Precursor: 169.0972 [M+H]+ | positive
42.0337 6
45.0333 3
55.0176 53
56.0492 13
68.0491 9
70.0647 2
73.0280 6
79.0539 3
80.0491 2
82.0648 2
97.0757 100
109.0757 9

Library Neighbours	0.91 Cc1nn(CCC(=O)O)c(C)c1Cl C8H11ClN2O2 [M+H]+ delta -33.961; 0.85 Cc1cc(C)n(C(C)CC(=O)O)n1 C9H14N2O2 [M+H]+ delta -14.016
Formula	C8H12N2O2
Fragments	109.0757 C6H9N2+; 97.0757 C5H9N2+; 73.0280 C3H5O2+; 55.0176 C3H3O+
Smiles	Cc1cc(C)n(CCC(=O)O)n1
Name	3-(3,5-dimethyl-1H-pyrazol-1-yl)propanoic acid
Instrument	Orbitrap ID-X
Collision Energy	NCE 60
